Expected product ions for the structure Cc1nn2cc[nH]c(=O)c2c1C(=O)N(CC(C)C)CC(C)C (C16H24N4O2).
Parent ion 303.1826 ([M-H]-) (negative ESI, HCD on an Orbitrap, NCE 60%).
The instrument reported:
mz,intensity,formula
41.998,41,CNO-
82.017,17,
104.025,32,C5H2N3-
105.033,24,C5H3N3-
108.020,55,
108.032,38,
118.041,20,C6H4N3-
120.020,68,
121.040,27,
133.028,28,C6H3N3O-
146.035,89,C7H4N3O-
147.043,61,C7H5N3O-
148.051,50,C7H6N3O-
160.015,100,C7H2N3O2-
161.095,31,
162.030,20,C7H4N3O2-
180.139,48,
203.057,21,C9H7N4O2-
231.088,34,C11H11N4O2-
303.182,20,C16H23N4O2-
